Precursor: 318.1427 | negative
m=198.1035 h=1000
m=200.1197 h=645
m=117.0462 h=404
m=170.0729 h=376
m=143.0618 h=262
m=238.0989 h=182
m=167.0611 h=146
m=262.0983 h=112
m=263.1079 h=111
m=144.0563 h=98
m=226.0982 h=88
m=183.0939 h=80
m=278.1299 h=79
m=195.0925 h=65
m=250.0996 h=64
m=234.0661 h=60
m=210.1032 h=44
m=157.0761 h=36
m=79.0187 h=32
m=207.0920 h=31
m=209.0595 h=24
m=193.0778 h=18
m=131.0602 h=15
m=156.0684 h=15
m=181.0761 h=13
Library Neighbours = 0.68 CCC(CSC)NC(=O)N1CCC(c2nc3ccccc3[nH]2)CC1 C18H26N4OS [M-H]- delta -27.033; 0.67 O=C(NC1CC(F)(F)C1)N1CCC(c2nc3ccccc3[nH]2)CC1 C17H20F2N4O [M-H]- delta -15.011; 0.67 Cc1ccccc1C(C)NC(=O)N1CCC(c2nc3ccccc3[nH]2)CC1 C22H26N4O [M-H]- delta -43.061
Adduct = [M-H]-
Neutral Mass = 319.1496
Candidate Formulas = C17H19F2N3O (+1.1 ppm), C12H17N9O2 (-1.7 ppm), C7H17F4N9O (+2.4 ppm), C10H24F2N3O4P (+8.5 ppm); 31 CHNOPSFCl formulas within 10 ppm
Formula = C17H19F2N3O
Fragments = 200.1197 C12H14N3-, 198.1035 C12H12N3-, 117.0462 C7H5N2-
Groups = amide, benzene ring, piperidine, imidazole
Smiles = CC1C(C(=O)N2CCCCC2c2nc3ccccc3[nH]2)C1(F)F
Instrument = Bruker timsTOF Pro 2
Collision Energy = 40 eV
Ccs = 175.6
